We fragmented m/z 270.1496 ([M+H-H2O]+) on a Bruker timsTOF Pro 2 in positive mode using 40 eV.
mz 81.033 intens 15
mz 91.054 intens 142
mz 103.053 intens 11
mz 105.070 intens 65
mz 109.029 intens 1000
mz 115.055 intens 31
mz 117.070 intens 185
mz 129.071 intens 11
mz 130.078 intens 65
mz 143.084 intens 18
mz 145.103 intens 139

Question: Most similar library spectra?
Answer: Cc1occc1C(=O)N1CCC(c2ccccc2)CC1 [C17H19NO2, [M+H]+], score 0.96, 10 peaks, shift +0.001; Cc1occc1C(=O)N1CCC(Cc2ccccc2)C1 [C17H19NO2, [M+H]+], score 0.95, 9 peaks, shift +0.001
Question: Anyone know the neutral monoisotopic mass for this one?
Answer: 287.1521
Question: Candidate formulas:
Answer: C9H23ClFN5O2 (+1.6 ppm), C17H21NO3 (+2.6 ppm), C7H22FN7O2S (-3.8 ppm); 16 CHNOPSFCl formulas within 10 ppm
Question: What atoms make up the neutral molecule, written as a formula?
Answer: C17H21NO3
Question: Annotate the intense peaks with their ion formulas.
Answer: 145.103 C11H13+; 130.078 C10H10+; 117.070 C9H9+; 115.055 C9H7+; 109.029 C6H5O2+; 105.070 C8H9+; 91.054 C7H7+
Question: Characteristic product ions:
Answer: 91.054 = benzyl/tropylium
Question: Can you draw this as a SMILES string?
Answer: Cc1ccoc1C(=O)NCC(C)(CO)Cc1ccccc1
